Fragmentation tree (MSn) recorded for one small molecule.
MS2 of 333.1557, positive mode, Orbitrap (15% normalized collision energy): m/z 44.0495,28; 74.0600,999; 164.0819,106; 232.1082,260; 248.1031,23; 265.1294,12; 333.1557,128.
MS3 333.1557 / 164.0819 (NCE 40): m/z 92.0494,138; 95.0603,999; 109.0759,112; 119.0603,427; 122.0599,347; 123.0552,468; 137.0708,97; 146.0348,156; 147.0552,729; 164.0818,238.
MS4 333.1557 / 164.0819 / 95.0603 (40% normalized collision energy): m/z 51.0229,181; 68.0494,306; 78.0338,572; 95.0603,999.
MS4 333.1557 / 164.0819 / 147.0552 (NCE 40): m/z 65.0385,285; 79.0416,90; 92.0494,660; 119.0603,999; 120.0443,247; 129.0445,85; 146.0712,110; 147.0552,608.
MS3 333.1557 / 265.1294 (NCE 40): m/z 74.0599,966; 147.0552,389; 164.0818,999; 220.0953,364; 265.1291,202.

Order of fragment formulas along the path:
C16H21N4O4+, minus C8H11NO3 gives C8H10N3O+, minus C3H3NO gives C5H7N2+
C16H21N4O4+, minus C8H11NO3 gives C8H10N3O+, minus H3N gives C8H7N2O+
C16H21N4O4+, minus C4H4O gives C12H17N4O3+
By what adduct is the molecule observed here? [M+H]+
Based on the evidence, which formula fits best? C16H20N4O4
Structure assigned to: 2-amino-N-{4-[(5-cyclopropyl-1,2,4-oxadiazol-3-yl)methoxy]phenyl}-3-methoxypropanamide
Propose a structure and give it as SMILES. O(C)CC(N)C(=O)Nc1ccc(OCc2noc(C3CC3)n2)cc1
